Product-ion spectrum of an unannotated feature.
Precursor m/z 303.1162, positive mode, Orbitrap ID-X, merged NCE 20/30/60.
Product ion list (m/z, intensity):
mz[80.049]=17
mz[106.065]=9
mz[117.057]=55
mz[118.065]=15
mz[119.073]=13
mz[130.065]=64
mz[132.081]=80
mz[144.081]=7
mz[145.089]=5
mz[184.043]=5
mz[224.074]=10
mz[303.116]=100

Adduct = [M+H]+
Precursor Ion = C16H19N2O2S+
Formula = C16H18N2O2S
Smiles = CS(=O)(=O)c1ccccc1N1CCCC1c1cccnc1
